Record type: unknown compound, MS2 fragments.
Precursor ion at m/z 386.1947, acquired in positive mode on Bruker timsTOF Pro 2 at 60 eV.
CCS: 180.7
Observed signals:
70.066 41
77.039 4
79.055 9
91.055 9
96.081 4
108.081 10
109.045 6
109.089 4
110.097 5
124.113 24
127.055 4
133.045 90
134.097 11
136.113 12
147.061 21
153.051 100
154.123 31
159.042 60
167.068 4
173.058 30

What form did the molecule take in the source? [M+H]+
Formula: C20H26F3NO3
Proposed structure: CC(CC(=O)N1CCCC1C1COCCC1O)c1ccccc1C(F)(F)F
